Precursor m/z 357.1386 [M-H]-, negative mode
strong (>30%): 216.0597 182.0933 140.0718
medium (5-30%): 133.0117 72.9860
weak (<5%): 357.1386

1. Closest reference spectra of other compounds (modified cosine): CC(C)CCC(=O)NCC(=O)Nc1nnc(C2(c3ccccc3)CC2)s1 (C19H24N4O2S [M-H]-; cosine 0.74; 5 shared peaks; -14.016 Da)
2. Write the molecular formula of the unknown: C18H22N4O2S
3. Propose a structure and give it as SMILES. CC(C)(C)C(=O)NCC(=O)Nc1nnc(C2(c3ccccc3)CC2)s1
4. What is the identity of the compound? 2,2-dimethyl-N-({[5-(1-phenylcyclopropyl)-1,3,4-thiadiazol-2-yl]carbamoyl}methyl)propanamide
5. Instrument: Bruker timsTOF Pro 2
6. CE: 40 eV
7. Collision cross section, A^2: 199.4
